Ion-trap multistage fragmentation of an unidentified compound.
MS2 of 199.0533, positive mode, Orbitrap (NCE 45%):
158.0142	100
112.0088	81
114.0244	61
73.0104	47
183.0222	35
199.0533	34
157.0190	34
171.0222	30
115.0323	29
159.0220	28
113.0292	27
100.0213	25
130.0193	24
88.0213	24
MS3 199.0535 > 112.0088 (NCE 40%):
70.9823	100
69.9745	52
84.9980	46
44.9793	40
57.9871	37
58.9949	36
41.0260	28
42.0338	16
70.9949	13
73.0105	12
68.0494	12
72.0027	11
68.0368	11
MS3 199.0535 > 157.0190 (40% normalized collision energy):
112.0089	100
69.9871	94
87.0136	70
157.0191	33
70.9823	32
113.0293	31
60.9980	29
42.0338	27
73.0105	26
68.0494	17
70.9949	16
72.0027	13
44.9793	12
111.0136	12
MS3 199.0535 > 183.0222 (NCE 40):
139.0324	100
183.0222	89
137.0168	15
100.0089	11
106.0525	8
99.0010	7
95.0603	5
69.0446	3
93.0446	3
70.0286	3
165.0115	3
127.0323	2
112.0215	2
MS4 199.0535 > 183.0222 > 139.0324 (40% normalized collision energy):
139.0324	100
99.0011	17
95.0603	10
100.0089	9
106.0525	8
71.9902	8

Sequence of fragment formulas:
C8H11N2O2S+ -(C4H7O2)-> C4H4N2S+
C8H11N2O2S+ -(C2H4N)-> C6H7NO2S+
C8H11N2O2S+ -(CH4)-> C7H7N2O2S+ -(CO2)-> C6H7N2S+
State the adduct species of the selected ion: [M+H]+. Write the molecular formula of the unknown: C8H10N2O2S. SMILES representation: Cc1nc(NC2CC2)sc1C(=O)O.
